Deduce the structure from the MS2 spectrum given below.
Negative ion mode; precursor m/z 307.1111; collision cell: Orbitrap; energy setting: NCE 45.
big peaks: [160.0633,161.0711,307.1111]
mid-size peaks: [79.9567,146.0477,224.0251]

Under [M-H]-, neutral M equals 307.1111 + 1.0073 = 308.1184 Da.
With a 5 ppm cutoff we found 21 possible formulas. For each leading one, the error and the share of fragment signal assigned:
C9H21N6O2PS -0.2 ppm, 86%
C8H17FN8O2S +1.5 ppm, 86%
C15H20N2O3S -3.5 ppm, 100%
C15H17FN2O4 +3.7 ppm, 86%
C13H14F2N6O -4.3 ppm, 86%
Note: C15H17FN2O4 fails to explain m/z 79.9567, but C15H20N2O3S accounts for it as O3S-.
Of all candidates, C15H20N2O3S explains the product ions best (-3.5 ppm, RDBE 7).
Major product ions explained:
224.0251 C9H8N2O3S-, loss of C6H11
161.0711 C9H9N2O-, loss of C6H10O2S
160.0633 C9H8N2O-, loss of C6H11O2S
146.0477 C8H6N2O-, loss of C7H13O2S
79.9567 O3S-, loss of C15H19N2
Substructure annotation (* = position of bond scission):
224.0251 *S(=O)(=O)Nc1ccc2c(c1)CC(=O)N2C
161.0711 *Nc1ccc2c(c1)CC(=O)N2C
160.0633 *Nc1ccc2c(c1)CC(=O)N2C
146.0477 *Nc1ccc2c(c1)CC(=O)N2*
So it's CN1C(=O)Cc2cc(NS(=O)(=O)C3CCCCC3)ccc21, which fits C15H20N2O3S.
